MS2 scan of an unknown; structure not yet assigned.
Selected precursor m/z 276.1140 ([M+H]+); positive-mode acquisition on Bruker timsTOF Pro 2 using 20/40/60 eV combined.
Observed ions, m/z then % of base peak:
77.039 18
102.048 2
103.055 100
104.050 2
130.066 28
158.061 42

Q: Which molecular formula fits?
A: C17H13N3O
Q: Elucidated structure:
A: N#Cc1ccccc1NCc1coc(-c2ccccc2)n1
Q: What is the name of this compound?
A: 2-{[(2-phenyl-1,3-oxazol-4-yl)methyl]amino}benzonitrile
